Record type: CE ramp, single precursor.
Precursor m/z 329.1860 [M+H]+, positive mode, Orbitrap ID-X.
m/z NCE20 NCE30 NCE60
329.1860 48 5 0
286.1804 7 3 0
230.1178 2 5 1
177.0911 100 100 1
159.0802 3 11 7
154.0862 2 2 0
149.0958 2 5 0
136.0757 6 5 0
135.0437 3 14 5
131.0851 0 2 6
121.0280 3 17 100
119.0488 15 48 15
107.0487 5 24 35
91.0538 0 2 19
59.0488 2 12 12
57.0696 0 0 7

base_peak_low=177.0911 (C11H13O2+); base_peak_high=121.0280 (C7H5O2+)
Q: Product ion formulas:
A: 177.0911 C11H13O2+; 159.0802 C11H11O+; 135.0437 C8H7O2+; 121.0280 C7H5O2+; 119.0488 C8H7O+; 107.0487 C7H7O+; 91.0538 C7H7+; 59.0488 C3H7O+
Q: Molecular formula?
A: C19H24N2O3
Q: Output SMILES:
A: CCCCOc1ccccc1C(=O)Nc1onc2c1CC(C)CC2
